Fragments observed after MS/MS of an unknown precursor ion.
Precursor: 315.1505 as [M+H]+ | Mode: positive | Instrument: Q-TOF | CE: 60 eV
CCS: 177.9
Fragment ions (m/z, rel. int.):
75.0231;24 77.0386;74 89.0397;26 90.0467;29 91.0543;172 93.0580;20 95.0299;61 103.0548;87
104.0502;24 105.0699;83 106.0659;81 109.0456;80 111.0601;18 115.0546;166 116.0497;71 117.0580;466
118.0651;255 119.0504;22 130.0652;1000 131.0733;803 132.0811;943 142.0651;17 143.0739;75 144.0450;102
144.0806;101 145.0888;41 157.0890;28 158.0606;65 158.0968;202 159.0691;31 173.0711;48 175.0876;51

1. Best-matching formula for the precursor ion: C18H20FN2O2+
2. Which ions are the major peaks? 158.0968 C11H12N+, 132.0811 C9H10N+, 131.0733 C9H9N+, 130.0652 C9H8N+, 118.0651 C8H8N+
3. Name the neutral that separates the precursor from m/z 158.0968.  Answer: C7H8FNO2
4. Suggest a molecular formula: C18H19FN2O2
5. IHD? 10
6. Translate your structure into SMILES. NC(=O)c1cccc2c1CCCN2CCOc1ccc(F)cc1
7. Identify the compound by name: 1-[2-(4-fluorophenoxy)ethyl]-1,2,3,4-tetrahydroquinoline-5-carboxamide
